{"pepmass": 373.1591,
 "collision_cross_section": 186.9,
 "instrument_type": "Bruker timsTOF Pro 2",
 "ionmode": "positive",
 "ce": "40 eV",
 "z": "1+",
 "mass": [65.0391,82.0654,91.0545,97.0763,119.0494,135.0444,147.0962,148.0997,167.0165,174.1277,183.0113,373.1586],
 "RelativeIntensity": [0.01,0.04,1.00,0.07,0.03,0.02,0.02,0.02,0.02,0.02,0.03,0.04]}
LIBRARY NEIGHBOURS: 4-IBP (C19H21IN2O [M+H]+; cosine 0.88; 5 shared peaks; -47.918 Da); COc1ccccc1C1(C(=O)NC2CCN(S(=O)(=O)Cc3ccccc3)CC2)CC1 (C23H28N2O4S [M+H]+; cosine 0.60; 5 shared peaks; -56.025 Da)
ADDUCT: [M+H]+
FORMULA: C20H24N2O3S
PRECURSOR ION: C20H25N2O3S+
FRAGMENTS: 183.0113 C8H7O3S+; 119.0494 C8H7O+; 97.0763 C5H9N2+; 91.0545 C7H7+; 82.0654 C5H8N+
DIAGNOSTIC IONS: 91.0545 = benzyl/tropylium
SMILES: CC1CC(NS(=O)(=O)c2ccc3c(c2)CCO3)CN1Cc1ccccc1
